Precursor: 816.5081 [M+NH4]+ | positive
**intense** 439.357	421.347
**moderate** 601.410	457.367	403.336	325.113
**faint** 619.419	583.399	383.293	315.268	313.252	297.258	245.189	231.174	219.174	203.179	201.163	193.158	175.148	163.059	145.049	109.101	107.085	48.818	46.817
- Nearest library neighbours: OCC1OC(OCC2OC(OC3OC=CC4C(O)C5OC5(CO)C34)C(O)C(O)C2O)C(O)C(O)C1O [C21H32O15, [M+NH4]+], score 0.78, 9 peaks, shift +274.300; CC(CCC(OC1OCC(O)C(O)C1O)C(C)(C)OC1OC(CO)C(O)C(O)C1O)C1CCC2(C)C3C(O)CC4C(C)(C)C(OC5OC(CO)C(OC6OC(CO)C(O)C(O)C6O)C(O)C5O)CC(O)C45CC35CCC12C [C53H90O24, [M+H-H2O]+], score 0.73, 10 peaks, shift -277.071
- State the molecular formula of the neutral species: C42H70O14
- Determine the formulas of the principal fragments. 601.410 C36H57O7+, 457.367 C30H49O3+, 439.357 C30H47O2+, 421.347 C30H45O+, 403.336 C30H43+
- What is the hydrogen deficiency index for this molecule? 8
- What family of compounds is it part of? Steroids and steroid derivatives / Steroidal glycosides
- Compound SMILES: C1C23CCC4(C)C(C(CO)CCC=C(C)COC5OC(CO)C(O)C(O)C5O)CCC4(C)C2CCC2C(C)(C)C(OC4OC(CO)C(O)C(O)C4O)CC(O)C123
- MS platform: Orbitrap ID-X
- Which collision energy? 15% (normalized)
